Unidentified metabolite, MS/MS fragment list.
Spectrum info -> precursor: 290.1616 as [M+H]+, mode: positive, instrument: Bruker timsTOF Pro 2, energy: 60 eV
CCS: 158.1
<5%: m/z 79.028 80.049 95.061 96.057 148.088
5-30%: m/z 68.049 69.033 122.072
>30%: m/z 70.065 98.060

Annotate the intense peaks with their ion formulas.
98.060 C5H8NO+, 70.065 C4H8N+, 69.033 C4H5O+
Proposed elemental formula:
C14H19N5O2
Functional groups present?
amide, lactam, aniline nitrogen, piperazine, pyrimidine
What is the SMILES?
O=C(CN1CCCC1=O)N1CCN(c2ncccn2)CC1
